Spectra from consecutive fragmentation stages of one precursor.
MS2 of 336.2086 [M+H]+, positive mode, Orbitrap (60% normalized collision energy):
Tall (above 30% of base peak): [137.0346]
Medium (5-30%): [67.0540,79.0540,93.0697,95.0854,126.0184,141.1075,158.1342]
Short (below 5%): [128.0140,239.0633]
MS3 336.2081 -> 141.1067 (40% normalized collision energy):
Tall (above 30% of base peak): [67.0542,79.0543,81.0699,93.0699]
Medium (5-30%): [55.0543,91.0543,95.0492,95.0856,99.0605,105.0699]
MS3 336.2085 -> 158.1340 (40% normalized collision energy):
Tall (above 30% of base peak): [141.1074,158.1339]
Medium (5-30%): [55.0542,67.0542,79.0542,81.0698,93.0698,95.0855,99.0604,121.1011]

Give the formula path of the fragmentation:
C18H27FN3O2+ -(C9H13N3O2)-> C9H14F+
C18H27FN3O2+ -(C9H10N2O2)-> C9H17FN+
1. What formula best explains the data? C18H26FN3O2
2. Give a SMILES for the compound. CC(C)Oc1cnccc1NC(=O)N1C2CCC1CC(CCF)C2
